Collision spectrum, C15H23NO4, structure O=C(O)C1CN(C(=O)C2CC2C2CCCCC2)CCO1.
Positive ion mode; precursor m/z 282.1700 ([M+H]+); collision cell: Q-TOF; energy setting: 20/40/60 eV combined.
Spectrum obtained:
  79.054  201 C6H7+
  85.065  168
  86.060  275 C4H8NO+
  91.055  483 C7H7+
  95.085  209 C7H11+
  97.066  275 C6H9O+
  107.087  388 C8H11+
  132.065  506 C5H10NO3+
  133.100  1000 C10H13+
  140.070  425 C7H10NO2+
  151.112  595 C10H15O+
  282.167  345 C15H24NO4+
